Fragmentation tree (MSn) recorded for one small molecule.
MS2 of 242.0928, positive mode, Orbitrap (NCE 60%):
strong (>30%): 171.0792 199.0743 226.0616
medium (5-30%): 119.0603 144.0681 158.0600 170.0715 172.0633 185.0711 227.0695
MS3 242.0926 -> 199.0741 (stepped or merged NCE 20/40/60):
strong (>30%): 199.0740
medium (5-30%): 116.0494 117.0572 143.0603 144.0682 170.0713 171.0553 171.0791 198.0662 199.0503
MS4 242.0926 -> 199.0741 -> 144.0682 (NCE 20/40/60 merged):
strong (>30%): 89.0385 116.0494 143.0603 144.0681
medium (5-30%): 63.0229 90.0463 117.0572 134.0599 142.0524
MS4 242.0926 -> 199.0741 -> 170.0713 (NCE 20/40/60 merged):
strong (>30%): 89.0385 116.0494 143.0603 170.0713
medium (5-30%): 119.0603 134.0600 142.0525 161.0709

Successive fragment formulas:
C13H12N3O2+ -(C2H3O)-> C11H9N3O+ -(C2HNO)-> C9H8N2+
C13H12N3O2+ -(C2H3O)-> C11H9N3O+ -(CHO)-> C10H8N3+
{"adduct": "[M+H]+", "formula": "C13H11N3O2", "smiles": "COc1ccc2c(c1)C(=Cc1cnc[nH]1)C(=O)N2"}
